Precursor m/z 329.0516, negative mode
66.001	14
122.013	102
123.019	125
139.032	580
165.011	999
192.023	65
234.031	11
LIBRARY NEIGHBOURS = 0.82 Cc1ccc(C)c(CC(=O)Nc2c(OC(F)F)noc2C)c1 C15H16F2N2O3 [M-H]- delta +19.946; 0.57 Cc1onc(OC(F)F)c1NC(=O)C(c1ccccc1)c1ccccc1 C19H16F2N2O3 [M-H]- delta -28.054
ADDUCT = [M-H]-
CANDIDATE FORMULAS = C11H16F2O7S (+1.2 ppm), C14H13ClF2N2O3 (+1.8 ppm), C10H12ClFN8S (+3.2 ppm), C7H15F5N4OS2 (-5.7 ppm), C10H9ClF2N8O (+10.0 ppm); 97 CHNOPSFCl formulas within 10 ppm
FORMULA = C14H13ClF2N2O3
PRECURSOR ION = C14H12ClF2N2O3-
RDBE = 8
SMILES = Cc1cccc(CC(=O)Nc2c(OC(F)F)noc2C)c1Cl
INSTRUMENT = Bruker timsTOF Pro 2
COLLISION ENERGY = 40 eV
CCS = 169.0
